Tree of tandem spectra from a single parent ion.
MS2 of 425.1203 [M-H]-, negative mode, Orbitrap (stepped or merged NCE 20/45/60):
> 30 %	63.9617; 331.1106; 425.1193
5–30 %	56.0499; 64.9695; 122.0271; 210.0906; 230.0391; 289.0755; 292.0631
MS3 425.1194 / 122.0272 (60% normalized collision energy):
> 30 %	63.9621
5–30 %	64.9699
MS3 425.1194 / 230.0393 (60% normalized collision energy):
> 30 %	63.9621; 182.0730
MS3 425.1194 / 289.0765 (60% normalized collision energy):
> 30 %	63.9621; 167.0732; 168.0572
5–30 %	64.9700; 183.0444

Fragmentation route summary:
C19H25N2O5S2-, minus C16H17NO3S gives C3H8NO2S-
C19H25N2O5S2-, minus C4H10NO2S gives C15H15NO3S-
1. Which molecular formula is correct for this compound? C19H26N2O5S2
2. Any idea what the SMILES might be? COc1ccc(-c2ccc(S(=O)(=O)NC(C)C)cc2)c(S(=O)(=O)NC(C)C)c1
